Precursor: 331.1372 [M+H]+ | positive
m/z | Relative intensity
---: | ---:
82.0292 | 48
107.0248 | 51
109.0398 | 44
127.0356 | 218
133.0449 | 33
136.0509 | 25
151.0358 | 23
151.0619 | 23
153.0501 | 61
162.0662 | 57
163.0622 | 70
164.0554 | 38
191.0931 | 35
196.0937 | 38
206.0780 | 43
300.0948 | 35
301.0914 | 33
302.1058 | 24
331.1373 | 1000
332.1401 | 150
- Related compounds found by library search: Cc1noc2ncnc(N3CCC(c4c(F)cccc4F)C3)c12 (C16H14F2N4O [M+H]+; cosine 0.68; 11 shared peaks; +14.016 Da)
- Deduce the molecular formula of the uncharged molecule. C17H16F2N4O
- Interpreted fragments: 300.0948 C16H12F2N3O+; 196.0937 C11H12F2N+; 191.0931 C9H11N4O+; 163.0622 C7H7N4O+; 162.0662 C8H8N3O+; 153.0501 C9H7F2+; 133.0449 C9H6F+; 127.0356 C7H5F2+
- What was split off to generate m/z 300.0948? CH5N
- Identify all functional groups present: benzene ring; piperidine; pyrimidine; aryl fluoride
- SMILES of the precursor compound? n1cnc2onc(C)c2c1N1CCCC(c2cc(F)ccc2F)C1
- Compound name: 3-(2,5-difluorophenyl)-1-{3-methyl-[1,2]oxazolo[5,4-d]pyrimidin-4-yl}piperidine
- Instrument: Bruker timsTOF Pro 2
- Energy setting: 20/40/60 eV combined
- Collision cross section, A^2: 172.1
